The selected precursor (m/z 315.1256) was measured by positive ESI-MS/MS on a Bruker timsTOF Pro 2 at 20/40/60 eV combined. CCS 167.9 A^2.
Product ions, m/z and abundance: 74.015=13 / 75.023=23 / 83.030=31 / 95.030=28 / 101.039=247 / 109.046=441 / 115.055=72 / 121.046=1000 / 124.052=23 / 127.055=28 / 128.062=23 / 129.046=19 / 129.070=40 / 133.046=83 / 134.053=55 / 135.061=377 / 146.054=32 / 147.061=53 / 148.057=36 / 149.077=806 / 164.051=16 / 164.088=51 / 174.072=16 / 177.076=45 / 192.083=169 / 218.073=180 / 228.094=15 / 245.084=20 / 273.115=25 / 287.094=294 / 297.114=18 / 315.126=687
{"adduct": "[M+H]+", "neutral_losses": "C2H4 (ethylene) to 287.094", "diagnostic_ions": "109.046 = fluorobenzyl", "formula": "C16H15FN4O2", "name": "5-[1-(4-fluorophenyl)cyclobutyl]-3-[(5-methyl-1,2,4-oxadiazol-3-yl)methyl]-1,2,4-oxadiazole", "smiles": "Cc1nc(Cc2noc(C3(c4ccc(F)cc4)CCC3)n2)no1"}
